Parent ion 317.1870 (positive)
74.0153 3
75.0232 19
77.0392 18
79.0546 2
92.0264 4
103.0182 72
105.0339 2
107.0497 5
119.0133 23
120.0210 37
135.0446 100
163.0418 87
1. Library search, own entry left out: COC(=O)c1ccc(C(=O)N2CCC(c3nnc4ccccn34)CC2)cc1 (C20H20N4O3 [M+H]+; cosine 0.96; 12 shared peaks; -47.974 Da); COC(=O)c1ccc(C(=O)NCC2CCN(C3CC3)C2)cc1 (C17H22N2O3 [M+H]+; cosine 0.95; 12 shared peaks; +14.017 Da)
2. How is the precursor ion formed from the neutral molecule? [M+H]+
3. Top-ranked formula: C18H24N2O3
4. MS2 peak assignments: 135.0446 C8H7O2+; 120.0210 C7H4O2+; 119.0133 C7H3O2+; 103.0182 C7H3O+; 75.0232 C6H3+
5. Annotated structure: COC(=O)c1ccc(C(=O)N2CCC(N3CCCC3)CC2)cc1
6. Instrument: Bruker timsTOF Pro 2
7. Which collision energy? 60 eV
8. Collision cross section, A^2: 178.0
